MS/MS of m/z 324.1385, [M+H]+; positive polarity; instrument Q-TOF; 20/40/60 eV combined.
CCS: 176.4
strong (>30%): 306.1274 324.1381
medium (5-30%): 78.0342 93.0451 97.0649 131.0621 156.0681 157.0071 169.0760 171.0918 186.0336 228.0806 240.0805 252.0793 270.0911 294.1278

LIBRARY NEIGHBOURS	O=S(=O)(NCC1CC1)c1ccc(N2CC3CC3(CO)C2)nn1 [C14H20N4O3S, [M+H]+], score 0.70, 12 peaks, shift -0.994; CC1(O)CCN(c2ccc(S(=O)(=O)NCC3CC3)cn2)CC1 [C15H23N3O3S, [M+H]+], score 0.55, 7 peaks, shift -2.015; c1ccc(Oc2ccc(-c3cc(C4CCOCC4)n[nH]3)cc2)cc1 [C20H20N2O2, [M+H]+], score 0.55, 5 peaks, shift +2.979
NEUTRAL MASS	323.1304
FORMULA	C15H21N3O3S
PRECURSOR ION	C15H22N3O3S+
SMILES	c1(S(=O)(=O)NCC2CC2)cccnc1N1CC2CC2(CO)C1
